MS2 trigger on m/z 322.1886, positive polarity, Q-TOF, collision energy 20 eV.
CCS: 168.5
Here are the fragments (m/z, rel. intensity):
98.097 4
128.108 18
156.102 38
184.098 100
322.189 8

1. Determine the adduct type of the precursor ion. [M+H]+
2. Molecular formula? C15H23N5O3
3. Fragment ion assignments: 184.098 C9H14NO3+, 156.102 C8H14NO2+, 128.108 C7H14NO+, 98.097 C6H12N+
4. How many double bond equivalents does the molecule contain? 7
5. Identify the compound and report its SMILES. O=C1C(OC)CCCCN1CC(=O)N1CCn2nc(C)nc2C1
